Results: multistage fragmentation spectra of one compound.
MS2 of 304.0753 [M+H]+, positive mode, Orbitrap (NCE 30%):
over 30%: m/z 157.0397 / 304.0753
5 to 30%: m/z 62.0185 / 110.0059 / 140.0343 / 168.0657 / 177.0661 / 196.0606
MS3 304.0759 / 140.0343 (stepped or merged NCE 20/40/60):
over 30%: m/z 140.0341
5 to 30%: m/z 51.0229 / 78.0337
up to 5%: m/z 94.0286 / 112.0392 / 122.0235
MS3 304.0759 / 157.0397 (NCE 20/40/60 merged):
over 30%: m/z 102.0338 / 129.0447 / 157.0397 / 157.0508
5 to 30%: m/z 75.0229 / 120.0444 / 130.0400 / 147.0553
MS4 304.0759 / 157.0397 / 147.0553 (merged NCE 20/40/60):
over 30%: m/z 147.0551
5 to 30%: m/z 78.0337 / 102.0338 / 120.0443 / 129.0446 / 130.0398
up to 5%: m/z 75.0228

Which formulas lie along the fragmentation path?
C14H14N3O3S+, minus C5H9NO2S gives C9H5N2O+
Formula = C14H13N3O3S
Smiles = O=C(c1ccc2nccnc2c1)N1CC2CC1CS2(=O)=O
